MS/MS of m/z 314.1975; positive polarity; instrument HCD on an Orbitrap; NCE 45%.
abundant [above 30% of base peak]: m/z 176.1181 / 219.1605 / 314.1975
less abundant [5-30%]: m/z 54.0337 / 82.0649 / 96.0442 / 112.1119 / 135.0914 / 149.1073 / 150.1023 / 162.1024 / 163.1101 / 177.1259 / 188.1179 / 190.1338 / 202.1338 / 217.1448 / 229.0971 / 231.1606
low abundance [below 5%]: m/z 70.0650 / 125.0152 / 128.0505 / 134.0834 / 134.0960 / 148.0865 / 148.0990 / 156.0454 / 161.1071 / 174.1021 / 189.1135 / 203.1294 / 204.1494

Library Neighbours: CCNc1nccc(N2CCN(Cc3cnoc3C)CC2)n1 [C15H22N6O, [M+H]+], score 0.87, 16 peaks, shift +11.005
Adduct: [M+H]+
Formula: C17H23N5O
Precursor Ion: C17H24N5O+
Fragments: 112.1119 C7H14N+, 96.0442 C5H6NO+, 54.0337 C3H4N+
Groups: amide, benzene ring
Smiles: Cc1ccc(-n2nnnc2CNC(=O)CCC2CCCC2)cc1
